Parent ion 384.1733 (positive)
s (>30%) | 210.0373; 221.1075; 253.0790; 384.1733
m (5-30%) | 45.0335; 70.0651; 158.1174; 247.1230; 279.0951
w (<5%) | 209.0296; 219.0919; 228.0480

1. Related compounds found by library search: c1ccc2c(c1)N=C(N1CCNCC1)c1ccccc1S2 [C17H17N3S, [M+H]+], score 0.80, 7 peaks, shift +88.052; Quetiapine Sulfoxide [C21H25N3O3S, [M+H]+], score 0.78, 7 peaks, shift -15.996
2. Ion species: [M+H]+
3. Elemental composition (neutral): C21H25N3O2S
4. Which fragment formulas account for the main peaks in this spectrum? 253.0790 C15H13N2S+; 247.1230 C17H15N2+; 221.1075 C15H13N2+; 210.0373 C13H8NS+; 70.0651 C4H8N+
5. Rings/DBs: 11
6. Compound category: Dibenzothiazepines
7. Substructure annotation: alcohol; tertiary amine; benzene ring; piperazine
8. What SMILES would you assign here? OCCOCCN1CCN(C2=Nc3ccccc3Sc3ccccc32)CC1
9. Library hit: quetiapine
10. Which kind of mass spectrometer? Orbitrap ID-X
11. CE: merged NCE 15/20/30/60
